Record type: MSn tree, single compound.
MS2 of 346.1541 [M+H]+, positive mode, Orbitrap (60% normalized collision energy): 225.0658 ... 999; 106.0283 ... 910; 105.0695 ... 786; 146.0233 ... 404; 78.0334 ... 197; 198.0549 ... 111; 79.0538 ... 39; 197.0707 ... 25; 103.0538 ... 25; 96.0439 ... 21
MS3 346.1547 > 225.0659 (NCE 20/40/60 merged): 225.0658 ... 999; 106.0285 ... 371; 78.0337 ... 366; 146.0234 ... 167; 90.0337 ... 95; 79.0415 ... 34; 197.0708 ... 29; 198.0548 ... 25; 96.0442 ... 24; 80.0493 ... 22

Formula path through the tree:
C21H20N3O2+ -(C8H11N)-> C13H9N2O2+
FORMULA	C21H19N3O2
SMILES	CC(NC(=O)c1ccccc1NC(=O)c1cccnc1)c1ccccc1
